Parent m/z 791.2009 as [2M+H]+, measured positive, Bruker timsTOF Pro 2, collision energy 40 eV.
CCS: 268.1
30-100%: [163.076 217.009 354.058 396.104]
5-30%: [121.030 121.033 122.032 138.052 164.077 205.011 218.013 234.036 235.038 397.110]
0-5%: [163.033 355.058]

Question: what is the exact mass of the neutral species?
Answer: 395.0973
Question: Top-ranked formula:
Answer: C17H21N3O4S2
Question: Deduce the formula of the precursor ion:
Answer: C34H43N6O8S4+
Question: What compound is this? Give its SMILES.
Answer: CC(C)Oc1ccccc1C(=O)N1CCc2nc(NS(C)(=O)=O)sc2C1
Question: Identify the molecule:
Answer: N-{5-[2-(propan-2-yloxy)benzoyl]-4H,5H,6H,7H-[1,3]thiazolo[5,4-c]pyridin-2-yl}methanesulfonamide
